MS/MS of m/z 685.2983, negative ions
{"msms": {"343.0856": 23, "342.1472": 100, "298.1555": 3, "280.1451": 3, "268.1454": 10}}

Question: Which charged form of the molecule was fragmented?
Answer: [2M-H]-
Question: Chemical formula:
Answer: C18H21N3O4
Question: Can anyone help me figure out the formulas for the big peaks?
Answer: 342.1472 C18H20N3O4-; 268.1454 C16H18N3O-
Question: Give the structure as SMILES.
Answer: N#CCc1cccc(C(=O)N2CCN(C3(C(=O)O)CCOC3)CC2)c1
Question: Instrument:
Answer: Bruker timsTOF Pro 2
Question: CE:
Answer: 40 eV
Question: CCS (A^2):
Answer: 269.5
